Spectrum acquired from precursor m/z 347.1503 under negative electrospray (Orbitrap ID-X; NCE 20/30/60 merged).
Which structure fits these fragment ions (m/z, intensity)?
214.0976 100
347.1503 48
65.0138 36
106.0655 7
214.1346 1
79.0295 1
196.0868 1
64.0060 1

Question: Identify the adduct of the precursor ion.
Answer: [M-H]-
Question: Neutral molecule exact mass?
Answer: 348.1586
Question: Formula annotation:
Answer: C20H20N4O2
Question: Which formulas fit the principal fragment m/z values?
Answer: 214.0976 C12H12N3O-; 106.0655 C7H8N-
Question: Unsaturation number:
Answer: 13
Question: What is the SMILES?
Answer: Cc1ccccc1NC(=O)c1cc(C(=O)Nc2ccccc2C)n(C)n1
Question: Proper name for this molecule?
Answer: 1-methyl-N~3~,N~5~-bis(2-methylphenyl)-1H-pyrazole-3,5-dicarboxamide
